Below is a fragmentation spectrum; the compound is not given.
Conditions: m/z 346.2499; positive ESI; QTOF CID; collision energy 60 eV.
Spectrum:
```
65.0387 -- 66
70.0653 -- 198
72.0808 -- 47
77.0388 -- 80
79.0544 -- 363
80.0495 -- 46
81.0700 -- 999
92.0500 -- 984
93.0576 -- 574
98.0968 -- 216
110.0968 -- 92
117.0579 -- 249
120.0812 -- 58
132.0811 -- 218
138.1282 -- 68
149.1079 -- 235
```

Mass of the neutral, [M+H]+ basis: 346.2499 - 1.0073 = 345.2426 Da
With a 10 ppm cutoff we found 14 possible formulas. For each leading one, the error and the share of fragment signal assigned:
C20H31N3O2 +2.9 ppm, 100%
C13H28FN9O +7.4 ppm, 95%
C15H29F2N7 -7.6 ppm, 95%
C25H31N -8.8 ppm, 95%
The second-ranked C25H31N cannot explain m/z 149.1079, whereas C20H31N3O2 assigns it as C9H13N2+.
Best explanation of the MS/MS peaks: C20H31N3O2 (+2.9 ppm, RDBE 7).
Sub-formulas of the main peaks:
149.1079 C9H13N2+, loss of C11H19NO2
132.0811 C9H10N+, loss of C11H22N2O2
117.0579 C8H7N+, loss of C12H25N2O2
98.0968 C6H12N+, loss of C14H20N2O2
93.0576 C6H7N+, loss of C14H25N2O2
92.0500 C6H6N+, loss of C14H26N2O2
81.0700 C6H9+, loss of C14H23N3O2
79.0544 C6H7+, loss of C14H25N3O2
70.0653 C4H8N+, loss of C16H24N2O2
Annotated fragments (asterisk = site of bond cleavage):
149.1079 *N(Cc1ccccn1)C1CC1
98.0968 *CC1CCC(N*)C1
93.0576 *Cc1ccccn1
92.0500 *Cc1ccccn1
These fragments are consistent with tert-butyl N-[(1S,3R)-3-({cyclopropyl[(pyridin-2-yl)methyl]amino}methyl)cyclopentyl]carbamate, C20H31N3O2 (C(=O)(NC1CCC(CN(Cc2ccccn2)C2CC2)C1)OC(C)(C)C).
